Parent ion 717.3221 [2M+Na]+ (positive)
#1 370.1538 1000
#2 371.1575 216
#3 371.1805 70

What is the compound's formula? C18H22FN3O3. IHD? 9. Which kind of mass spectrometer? Bruker timsTOF Pro 2. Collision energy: 40 eV. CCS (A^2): 256.3.
